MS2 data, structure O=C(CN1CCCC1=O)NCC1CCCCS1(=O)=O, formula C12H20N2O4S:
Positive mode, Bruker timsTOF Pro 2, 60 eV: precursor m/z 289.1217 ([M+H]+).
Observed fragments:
98.0611	999	C5H8NO+
70.0668	205	C4H8N+
69.0348	63	C4H5O+
68.0507	25	C4H6N+
